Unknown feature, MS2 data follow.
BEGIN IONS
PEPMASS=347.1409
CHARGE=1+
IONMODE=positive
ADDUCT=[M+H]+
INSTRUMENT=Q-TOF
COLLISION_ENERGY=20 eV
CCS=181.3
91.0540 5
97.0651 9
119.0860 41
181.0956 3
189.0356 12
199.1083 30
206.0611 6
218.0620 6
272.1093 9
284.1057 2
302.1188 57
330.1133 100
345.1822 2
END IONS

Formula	C18H19FN2O4
Smiles	NC(=O)C1(CNC(=O)c2ccc(-c3ccccc3F)o2)CCOCC1
Name	4-({[5-(2-fluorophenyl)furan-2-yl]formamido}methyl)oxane-4-carboxamide
